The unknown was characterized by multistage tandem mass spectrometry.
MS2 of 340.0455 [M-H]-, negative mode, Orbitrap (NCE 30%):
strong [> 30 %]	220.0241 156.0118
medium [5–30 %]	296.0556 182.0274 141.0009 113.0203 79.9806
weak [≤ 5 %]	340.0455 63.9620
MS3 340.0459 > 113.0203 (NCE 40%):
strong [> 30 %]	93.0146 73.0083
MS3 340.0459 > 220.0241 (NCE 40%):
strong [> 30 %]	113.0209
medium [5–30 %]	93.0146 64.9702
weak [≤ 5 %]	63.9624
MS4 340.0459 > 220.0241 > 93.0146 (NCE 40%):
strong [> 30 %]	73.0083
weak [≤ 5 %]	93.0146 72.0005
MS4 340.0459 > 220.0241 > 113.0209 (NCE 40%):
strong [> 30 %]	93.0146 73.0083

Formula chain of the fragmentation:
C15H12F2NO4S- -(C9H9NO4S)-> C6H3F2-
So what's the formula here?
C15H13F2NO4S
Molecular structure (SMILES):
CC(NS(=O)(=O)c1cccc(C(=O)O)c1)c1cc(F)ccc1F
